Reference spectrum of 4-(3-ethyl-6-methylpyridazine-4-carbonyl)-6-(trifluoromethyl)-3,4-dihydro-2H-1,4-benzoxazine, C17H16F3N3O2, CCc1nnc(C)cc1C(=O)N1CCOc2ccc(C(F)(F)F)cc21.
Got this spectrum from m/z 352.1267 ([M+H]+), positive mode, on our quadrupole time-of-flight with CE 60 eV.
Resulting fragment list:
77.0391 (12), 79.0297 (3), 80.0498 (4), 91.0547 (6), 94.0530 (6), 94.0655 (2), 107.0607 (3), 121.0764 (100), 149.0715 (3)
